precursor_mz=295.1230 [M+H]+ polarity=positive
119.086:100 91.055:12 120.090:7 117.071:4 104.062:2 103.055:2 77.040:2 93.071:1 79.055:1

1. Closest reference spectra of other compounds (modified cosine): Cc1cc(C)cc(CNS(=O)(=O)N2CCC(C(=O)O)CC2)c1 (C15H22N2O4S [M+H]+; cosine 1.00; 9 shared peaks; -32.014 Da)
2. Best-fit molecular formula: C13H18N4O2S
3. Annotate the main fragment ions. 119.086 C9H11+, 117.071 C9H9+, 91.055 C7H7+
4. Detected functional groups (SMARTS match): sulfone; benzene ring
5. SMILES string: c1c(CS(=O)(=O)C(C)c2nnnn2C)ccc(C)c1C
6. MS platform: Bruker timsTOF Pro 2
7. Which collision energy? 40 eV
8. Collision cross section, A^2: 159.0
